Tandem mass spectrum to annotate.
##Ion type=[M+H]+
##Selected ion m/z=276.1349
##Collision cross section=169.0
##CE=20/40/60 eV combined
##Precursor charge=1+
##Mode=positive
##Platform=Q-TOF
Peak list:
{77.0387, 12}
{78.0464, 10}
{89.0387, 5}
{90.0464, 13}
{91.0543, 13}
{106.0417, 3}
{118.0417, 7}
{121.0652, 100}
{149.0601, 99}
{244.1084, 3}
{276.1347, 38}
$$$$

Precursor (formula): C14H18N3O3+
Major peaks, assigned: 149.0601 C9H9O2+; 121.0652 C8H9O+; 91.0543 C7H7+; 90.0464 C7H6+; 77.0387 C6H5+
What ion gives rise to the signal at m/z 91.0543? C7H7+
Characteristic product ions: 91.0543 = benzyl/tropylium; 77.0387 = phenyl
Elemental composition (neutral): C14H17N3O3
What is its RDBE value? 8
Structure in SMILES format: COC(=O)c1ccc(CNc2nnc(C(C)C)o2)cc1
